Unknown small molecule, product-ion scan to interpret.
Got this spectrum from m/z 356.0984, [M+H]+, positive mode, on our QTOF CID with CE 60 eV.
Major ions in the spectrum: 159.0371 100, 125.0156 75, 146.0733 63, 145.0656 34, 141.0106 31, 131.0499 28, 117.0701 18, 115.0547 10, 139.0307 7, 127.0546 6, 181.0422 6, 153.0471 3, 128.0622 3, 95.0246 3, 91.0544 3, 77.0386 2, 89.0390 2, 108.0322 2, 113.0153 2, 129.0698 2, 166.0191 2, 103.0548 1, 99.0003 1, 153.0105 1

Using [M+H]+, the arithmetic 356.0984 - 1.0073 gives 355.0911 Da for M.
Elemental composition C16H16ClF2N3O2 (+3.4 ppm, RDBE 9), picked from 102 formulas within 10 ppm.
Fragment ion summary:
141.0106 C7H6ClO+, loss of C9H11F2N3O
139.0307 C8H8Cl+, loss of C8H9F2N3O2
127.0546 C10H7+, loss of C6H10ClF2N3O2
117.0701 C9H9+, loss of C7H8ClF2N3O2
115.0547 C9H7+, loss of C7H10ClF2N3O2
Our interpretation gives N-(8-chloro-2,3,4,5-tetrahydro-1-benzoxepin-5-yl)-1-(2,2-difluoroethyl)-1H-pyrazole-3-carboxamide (C16H16ClF2N3O2): O=C(NC1CCCOc2cc(Cl)ccc21)c1ccn(CC(F)F)n1
